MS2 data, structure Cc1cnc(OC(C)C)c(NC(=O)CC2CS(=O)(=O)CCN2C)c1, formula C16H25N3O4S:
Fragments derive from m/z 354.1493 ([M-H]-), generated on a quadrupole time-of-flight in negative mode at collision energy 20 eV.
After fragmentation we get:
119.016 15
131.017 10
162.060 100
165.103 3
262.156 6
354.150 29
CCS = 186.8
